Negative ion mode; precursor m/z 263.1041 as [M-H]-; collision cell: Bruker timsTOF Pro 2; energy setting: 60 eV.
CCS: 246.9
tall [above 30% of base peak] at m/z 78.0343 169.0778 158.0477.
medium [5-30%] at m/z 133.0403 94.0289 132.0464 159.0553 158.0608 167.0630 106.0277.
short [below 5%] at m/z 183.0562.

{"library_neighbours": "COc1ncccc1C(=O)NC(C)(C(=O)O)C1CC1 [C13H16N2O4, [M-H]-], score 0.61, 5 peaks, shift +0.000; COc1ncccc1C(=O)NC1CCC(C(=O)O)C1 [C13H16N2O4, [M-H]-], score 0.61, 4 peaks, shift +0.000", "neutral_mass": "264.1110", "formula": "C13H16N2O4", "fragments": "183.0562 C11H7N2O-; 169.0778 C11H9N2-; 167.0630 C11H7N2-; 159.0553 C9H7N2O-; 133.0403 C7H5N2O-; 94.0289 C5H4NO-; 78.0343 C5H4N-", "smiles": "c1(OC)ncccc1C(=O)NC1(C(=O)O)CCCC1", "name": "1-(2-methoxypyridine-3-amido)cyclopentane-1-carboxylic acid"}
